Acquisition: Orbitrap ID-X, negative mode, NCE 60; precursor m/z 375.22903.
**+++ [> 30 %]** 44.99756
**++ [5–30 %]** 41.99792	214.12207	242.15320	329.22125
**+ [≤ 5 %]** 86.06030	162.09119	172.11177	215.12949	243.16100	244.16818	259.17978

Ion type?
[M+HCOO]-
Neutral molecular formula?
C20H30N2O2
Structure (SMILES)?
CC(C)NC(=O)C1(c2ccc(NC(=O)C(C)C)cc2)CCCCC1
